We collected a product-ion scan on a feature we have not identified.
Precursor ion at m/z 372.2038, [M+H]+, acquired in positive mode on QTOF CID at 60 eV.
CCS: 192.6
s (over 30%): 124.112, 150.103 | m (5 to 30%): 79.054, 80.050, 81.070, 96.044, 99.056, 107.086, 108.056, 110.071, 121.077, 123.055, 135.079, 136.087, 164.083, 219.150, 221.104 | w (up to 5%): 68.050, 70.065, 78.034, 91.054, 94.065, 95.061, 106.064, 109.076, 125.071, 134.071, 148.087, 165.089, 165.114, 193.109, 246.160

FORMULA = C19H25N5O3
SMILES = n1(C)nccc1N1CCCC(N2C(=O)C3CC4CCCCC4N3C2=O)C1=O
